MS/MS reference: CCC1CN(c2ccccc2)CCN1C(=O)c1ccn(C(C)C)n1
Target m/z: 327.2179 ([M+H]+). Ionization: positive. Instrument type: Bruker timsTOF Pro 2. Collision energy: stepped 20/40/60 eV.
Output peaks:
msms = [
    (95.0243, 100, "C4H3N2O+"),
    (137.0714, 65, "C7H9N2O+"),
    (327.2189, 60, "C19H27N4O+"),
    (180.1136, 22, "C9H14N3O+"),
    (256.1450, 6, "C15H18N3O+"),
    (94.0402, 6, "C4H4N3+"),
    (189.1390, 4, "C12H17N2+"),
    (136.0873, 3, "C7H10N3+"),
    (208.1447, 3, "C11H18N3O+"),
    (284.1760, 2, "C17H22N3O+")
]
CCS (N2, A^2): 184.1
